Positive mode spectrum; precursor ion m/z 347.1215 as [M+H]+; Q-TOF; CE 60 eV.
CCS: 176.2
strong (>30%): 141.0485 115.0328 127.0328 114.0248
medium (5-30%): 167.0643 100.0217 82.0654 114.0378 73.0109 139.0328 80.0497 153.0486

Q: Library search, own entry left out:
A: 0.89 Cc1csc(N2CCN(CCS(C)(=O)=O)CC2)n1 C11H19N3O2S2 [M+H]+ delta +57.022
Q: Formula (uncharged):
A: C13H22N4O3S2
Q: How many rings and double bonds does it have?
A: 5
Q: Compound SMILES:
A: Cc1csc(N2CCN(CCS(=O)(=O)CCC(N)=O)CC2)n1
